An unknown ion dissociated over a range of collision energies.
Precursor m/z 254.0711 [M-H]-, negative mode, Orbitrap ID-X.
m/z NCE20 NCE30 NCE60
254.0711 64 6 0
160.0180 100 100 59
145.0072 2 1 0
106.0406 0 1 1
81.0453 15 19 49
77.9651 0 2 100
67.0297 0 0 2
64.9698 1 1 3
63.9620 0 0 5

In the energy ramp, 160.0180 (C4H6N3O2S-) starts as the base peak and 77.9651 (NO2S-) ends as it.
Q: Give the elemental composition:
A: C9H13N5O2S
Q: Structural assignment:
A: Cc1[nH]ncc1CNS(=O)(=O)c1cn(C)cn1
